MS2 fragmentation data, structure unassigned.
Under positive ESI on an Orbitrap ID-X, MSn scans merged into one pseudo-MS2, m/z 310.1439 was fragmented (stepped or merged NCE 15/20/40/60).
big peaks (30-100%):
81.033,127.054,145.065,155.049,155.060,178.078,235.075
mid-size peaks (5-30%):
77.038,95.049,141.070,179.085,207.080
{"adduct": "[M+H]+", "formula": "C19H19NO3", "smiles": "c1ccc2c(C(=O)N(CCOC)Cc3ccoc3)cccc2c1"}
